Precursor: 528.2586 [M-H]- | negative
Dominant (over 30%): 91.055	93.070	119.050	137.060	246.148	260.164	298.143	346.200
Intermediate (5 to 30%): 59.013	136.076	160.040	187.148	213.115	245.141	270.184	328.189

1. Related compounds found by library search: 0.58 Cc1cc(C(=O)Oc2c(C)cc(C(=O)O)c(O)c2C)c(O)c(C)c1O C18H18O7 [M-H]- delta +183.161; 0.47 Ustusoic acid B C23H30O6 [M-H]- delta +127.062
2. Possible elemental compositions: C18H40F4N5O6P (+1.2 ppm), C29H39NO8 (-3.2 ppm), C26H39F3N3O3P (-4.2 ppm); 107 CHNOPSFCl formulas within 5 ppm
3. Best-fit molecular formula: C29H39NO8
4. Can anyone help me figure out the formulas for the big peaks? 298.143 C18H20NO3-; 260.164 C16H22NO2-; 137.060 C8H9O2-; 119.050 C8H7O-; 91.055 C7H7-
5. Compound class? Amino acids, peptides, and analogues
6. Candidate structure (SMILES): CC=CC=CC=CC(=O)OC1C(OC)C2=C(C(=O)N(C(CCC(=O)O)C(=O)O)C2)C2(C)CCCC(C)(C)C12
7. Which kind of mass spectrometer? Orbitrap ID-X
8. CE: 60% (normalized)
